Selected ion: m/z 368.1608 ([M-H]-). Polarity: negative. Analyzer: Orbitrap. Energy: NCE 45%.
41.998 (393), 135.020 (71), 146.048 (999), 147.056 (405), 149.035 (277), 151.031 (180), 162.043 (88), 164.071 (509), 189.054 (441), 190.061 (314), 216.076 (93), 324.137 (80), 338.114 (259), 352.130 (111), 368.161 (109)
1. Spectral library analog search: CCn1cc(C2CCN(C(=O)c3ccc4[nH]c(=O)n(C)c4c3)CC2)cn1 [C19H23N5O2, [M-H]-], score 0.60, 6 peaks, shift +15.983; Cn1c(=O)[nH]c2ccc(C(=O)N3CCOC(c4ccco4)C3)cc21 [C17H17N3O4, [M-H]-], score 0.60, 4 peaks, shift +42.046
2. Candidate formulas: C18H25F2N3OS (-1.5 ppm), C12H24F5N3O4 (-1.7 ppm), C20H23N3O4 (-2.1 ppm), C15H26F3N3O2S (-4.6 ppm); 32 CHNOPSFCl formulas within 5 ppm
3. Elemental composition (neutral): C20H23N3O4
4. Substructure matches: amide, methoxy, benzene ring, imidazole
5. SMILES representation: COc1cc(C)c(C(C)NC(=O)c2ccc3[nH]c(=O)n(C)c3c2)cc1OC
6. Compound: N-[1-(4,5-dimethoxy-2-methylphenyl)ethyl]-3-methyl-2-oxo-2,3-dihydro-1H-1,3-benzodiazole-5-carboxamide
